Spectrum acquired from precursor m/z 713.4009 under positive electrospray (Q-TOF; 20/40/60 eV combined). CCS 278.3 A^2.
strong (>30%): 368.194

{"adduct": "[2M+Na]+", "formula": "C19H27N3O3", "fragments": "368.194 C19H27N3NaO3+"}
